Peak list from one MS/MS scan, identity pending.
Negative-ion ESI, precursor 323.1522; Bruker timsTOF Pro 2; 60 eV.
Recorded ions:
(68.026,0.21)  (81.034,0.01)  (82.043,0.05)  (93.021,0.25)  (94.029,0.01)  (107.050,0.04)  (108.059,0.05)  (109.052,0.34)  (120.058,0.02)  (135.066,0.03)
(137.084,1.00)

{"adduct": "[M-H]-", "neutral_mass": "324.1586", "precursor_ion": "C18H19N4O2-", "fragments": "137.084 C6H9N4-, 109.052 C4H5N4-, 93.021 C3HN4-, 82.043 C3H4N3-, 68.026 C2H2N3-", "formula": "C18H20N4O2", "rdbe": "11", "groups": "amide, benzene ring, pyrrolidine, furan", "smiles": "Cc1ccc2c(CC(=O)N3CCCC3c3nc[nH]n3)coc2c1C"}
